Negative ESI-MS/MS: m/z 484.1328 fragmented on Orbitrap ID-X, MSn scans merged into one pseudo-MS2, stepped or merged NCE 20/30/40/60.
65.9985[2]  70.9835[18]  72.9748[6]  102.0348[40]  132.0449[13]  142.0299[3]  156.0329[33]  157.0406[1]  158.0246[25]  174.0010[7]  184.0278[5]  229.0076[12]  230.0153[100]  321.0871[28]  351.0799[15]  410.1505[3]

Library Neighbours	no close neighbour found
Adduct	[M-H]-
Formula	C27H23N3O4S
Fragments	351.0799 C19H15N2O3S-; 230.0153 C11H6N2O2S-; 229.0076 C11H5N2O2S-; 132.0449 C8H6NO-; 70.9835 C2HNS-
Rdbe	18
Smiles	COc1cccc(Cn2c(SCC(=O)NCc3ccccc3)nc3c(oc4ccccc43)c2=O)c1
